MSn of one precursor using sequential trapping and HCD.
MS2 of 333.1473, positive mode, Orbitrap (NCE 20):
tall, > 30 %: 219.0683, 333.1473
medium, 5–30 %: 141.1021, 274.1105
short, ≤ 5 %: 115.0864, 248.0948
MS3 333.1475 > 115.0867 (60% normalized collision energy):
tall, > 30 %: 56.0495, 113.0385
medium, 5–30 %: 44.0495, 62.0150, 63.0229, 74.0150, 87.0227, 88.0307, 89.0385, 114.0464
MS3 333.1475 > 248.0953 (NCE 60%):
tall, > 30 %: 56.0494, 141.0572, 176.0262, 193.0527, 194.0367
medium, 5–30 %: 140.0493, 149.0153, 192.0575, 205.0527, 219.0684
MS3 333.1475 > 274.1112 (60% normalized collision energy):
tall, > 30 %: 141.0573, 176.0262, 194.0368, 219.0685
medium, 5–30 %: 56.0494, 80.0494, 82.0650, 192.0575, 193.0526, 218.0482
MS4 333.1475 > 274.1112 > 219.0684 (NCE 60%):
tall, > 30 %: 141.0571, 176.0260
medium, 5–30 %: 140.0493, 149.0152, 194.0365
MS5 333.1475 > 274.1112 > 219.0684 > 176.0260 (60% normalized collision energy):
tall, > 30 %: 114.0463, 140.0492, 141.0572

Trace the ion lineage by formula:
C17H22ClN4O+ -(C12H11ClN2)-> C5H11N2O+
C17H22ClN4O+ -(C4H7NO)-> C13H15ClN3+
C17H22ClN4O+ -(C2H5NO)-> C15H17ClN3+ -(C3H5N)-> C12H12ClN2+ -(C2H5N)-> C10H7ClN+
1. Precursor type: [M+H]+
2. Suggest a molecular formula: C17H21ClN4O
3. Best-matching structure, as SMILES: C1CN(CC(=O)NC)CCN1c1ccc2ccc(Cl)c(C)c2n1
